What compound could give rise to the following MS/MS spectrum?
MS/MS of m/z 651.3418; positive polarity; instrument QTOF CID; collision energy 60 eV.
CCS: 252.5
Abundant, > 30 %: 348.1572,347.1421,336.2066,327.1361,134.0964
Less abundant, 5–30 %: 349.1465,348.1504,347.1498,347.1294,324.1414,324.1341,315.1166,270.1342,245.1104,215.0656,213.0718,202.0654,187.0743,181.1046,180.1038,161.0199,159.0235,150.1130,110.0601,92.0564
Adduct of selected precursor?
[2M+H]+
Any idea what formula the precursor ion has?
C40H47N2O6+
What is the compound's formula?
C20H23NO3
Structure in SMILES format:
CCc1ccc(CC(=O)NC(C)(Cc2ccccc2)C(=O)O)cc1
What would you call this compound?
2-[2-(4-ethylphenyl)acetamido]-2-methyl-3-phenylpropanoic acid
